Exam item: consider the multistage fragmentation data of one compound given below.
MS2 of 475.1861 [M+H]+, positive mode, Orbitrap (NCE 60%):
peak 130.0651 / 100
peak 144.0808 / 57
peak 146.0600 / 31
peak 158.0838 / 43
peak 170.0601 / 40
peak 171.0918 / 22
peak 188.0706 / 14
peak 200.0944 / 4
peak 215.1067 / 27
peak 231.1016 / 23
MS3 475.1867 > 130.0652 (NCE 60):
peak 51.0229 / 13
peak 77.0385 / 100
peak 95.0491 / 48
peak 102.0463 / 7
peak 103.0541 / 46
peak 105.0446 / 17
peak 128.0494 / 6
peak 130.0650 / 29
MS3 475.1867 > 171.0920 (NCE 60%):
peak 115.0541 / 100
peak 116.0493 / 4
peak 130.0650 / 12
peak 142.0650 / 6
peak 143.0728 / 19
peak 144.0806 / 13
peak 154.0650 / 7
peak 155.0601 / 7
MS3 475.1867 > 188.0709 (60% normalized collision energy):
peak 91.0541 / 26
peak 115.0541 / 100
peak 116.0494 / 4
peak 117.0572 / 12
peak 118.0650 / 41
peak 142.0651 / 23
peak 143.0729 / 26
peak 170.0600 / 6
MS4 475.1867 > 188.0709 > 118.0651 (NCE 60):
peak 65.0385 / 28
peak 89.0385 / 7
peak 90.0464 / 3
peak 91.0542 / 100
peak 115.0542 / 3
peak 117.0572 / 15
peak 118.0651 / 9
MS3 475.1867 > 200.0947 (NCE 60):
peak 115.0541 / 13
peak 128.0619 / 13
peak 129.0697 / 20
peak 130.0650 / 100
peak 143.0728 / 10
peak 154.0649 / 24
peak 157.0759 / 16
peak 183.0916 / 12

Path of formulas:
C27H27N2O6+ -(C18H19NO6)-> C9H8N+
C27H27N2O6+ -(C16H16O6)-> C11H11N2+
C27H27N2O6+ -(C16H17NO4)-> C11H10NO2+ -(C3H2O2)-> C8H8N+
C27H27N2O6+ -(C15H15O5)-> C12H12N2O+
formula	C27H26N2O6
class	Organic acids and derivatives / Carboxylic acids and derivatives
name	EiM07-17243
smiles	Cc1c(OCC(=O)NC(Cc2c[nH]c3ccccc23)C(=O)O)ccc2c3c(c(=O)oc12)CCCC3
